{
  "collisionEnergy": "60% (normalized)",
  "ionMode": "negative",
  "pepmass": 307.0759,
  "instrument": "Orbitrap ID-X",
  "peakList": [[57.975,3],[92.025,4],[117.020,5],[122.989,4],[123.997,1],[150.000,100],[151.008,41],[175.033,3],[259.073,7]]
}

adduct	[M-H]-
neutral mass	308.0844
candidate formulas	C13H18ClFO5 (+1.6 ppm), C10H20F3O3PS (+2.9 ppm), C15H12N6S (-4.0 ppm), C16H18Cl2N2 (-5.0 ppm); 36 CHNOPSFCl formulas within 5 ppm
formula	C15H12N6S
precursor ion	C15H11N6S-
groups	thioether, benzene ring, imidazole, pyrimidine
smiles	Cc1nc2ccccc2nc1CSc1ncnc2nc[nH]c12
